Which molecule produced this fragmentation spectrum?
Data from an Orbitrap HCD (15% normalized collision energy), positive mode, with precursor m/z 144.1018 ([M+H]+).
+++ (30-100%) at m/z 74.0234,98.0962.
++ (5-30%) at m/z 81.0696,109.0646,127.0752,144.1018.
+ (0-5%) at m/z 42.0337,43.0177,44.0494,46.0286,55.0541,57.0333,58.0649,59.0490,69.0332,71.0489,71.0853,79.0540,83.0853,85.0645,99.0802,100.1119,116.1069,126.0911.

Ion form [M+H]+; neutral M computed as 144.1018 - 1.0073 = 143.0945.
Got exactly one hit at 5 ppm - C7H13NO2, -0.7 ppm error, RDBE 2.
What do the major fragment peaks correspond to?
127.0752 C7H11O2+, loss of ammonia (H3N)
109.0646 C7H9O+, loss of H5NO
100.1119 C6H14N+, loss of carbon dioxide (CO2)
98.0962 C6H12N+, loss of formic acid (or H2O + CO) (CH2O2)
81.0696 C6H9+, loss of CH5NO2
74.0234 C2H4NO2+, loss of C5H10
Give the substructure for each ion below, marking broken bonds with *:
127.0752 *C(C(=O)O)C(C)C1CC1
109.0646 *C(=O)C(*)C(C)C1CC1
100.1119 *C(N)C(C)C1CC1
98.0962 *C(N)C(C)C1CC1
Solution: C7H13NO2 (C7H13NO2), SMILES CC(C1CC1)C(N)C(=O)O.
